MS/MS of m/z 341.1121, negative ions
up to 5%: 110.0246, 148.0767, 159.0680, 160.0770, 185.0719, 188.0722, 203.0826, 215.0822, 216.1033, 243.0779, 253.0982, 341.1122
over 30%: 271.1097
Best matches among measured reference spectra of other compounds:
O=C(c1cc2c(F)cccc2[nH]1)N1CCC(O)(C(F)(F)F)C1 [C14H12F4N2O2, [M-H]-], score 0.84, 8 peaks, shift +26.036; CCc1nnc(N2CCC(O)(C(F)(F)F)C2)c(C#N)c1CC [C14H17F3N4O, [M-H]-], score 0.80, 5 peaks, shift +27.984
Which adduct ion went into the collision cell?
[M-H]-
Elemental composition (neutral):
C16H17F3N2O3
Assigned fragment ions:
271.1097 C15H15N2O3-, 160.0770 C10H10NO-
Please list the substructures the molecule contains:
amide, alcohol, benzene ring, pyrrolidine, trifluoromethyl
Please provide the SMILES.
C1CC(O)(C(F)(F)F)CN1C(=O)c1cccc(NC(=O)C2CC2)c1
Instrument:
Bruker timsTOF Pro 2
CE:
stepped 20/40/60 eV
Collision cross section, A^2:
171.7
